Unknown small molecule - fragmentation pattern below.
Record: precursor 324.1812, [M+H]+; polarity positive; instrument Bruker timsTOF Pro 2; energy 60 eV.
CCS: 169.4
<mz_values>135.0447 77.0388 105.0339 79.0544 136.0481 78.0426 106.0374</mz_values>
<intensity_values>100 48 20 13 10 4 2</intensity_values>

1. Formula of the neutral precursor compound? C17H25NO5
2. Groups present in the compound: alcohol, tertiary amine, benzene ring, morpholine
3. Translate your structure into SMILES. CC1CN(CC(O)COCc2ccc3c(c2)OCO3)CC(C)O1
4. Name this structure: 1-[(1,3-dioxaindan-5-yl)methoxy]-3-(2,6-dimethylmorpholin-4-yl)propan-2-ol
